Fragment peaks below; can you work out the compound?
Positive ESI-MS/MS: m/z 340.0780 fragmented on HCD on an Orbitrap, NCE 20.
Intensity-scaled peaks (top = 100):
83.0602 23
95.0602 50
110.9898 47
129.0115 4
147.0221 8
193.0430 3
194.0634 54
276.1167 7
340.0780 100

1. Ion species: [M+H]+
2. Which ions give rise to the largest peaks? 194.0634 C10H12NOS+; 147.0221 C4H7N2O2S+; 129.0115 C4H5N2OS+; 110.9898 C5H3OS+; 83.0602 C4H7N2+
3. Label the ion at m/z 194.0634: C10H12NOS+
4. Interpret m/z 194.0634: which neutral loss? C4H6N2O2S
5. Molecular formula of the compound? C14H17N3O3S2
6. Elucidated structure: Cn1ccnc1S(=O)(=O)C1CCN(C(=O)c2ccsc2)CC1
